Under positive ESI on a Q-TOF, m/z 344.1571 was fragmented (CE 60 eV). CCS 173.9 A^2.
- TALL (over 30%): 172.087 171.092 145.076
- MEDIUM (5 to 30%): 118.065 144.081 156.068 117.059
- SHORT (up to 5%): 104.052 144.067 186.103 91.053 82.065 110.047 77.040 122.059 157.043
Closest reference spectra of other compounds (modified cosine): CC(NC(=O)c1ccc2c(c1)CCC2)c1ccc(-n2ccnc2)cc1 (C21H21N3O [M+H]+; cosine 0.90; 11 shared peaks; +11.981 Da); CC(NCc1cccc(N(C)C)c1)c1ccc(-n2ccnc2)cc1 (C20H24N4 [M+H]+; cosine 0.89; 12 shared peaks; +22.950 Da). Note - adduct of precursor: [M+H]+. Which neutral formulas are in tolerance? C19H19F2N3O (+0.6 ppm), C21H23ClFN (-1.4 ppm), C12H30N3O2PS2 (-5.5 ppm), C14H25F3NO3P (-7.6 ppm), C10H25N5O6S (-8.0 ppm); 50 CHNOPSFCl formulas within 10 ppm. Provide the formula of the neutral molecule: C19H19F2N3O. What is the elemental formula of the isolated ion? C19H20F2N3O+. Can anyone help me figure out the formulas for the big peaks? 172.087 C10H10N3+, 171.092 C11H11N2+, 156.068 C10H8N2+, 145.076 C9H9N2+, 118.065 C8H8N+. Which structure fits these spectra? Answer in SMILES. CC(NCc1cccc(OC(F)F)c1)c1ccc(-n2ccnc2)cc1.
